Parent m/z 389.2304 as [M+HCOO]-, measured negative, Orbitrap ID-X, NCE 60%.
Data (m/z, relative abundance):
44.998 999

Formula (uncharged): C18H28N6O.
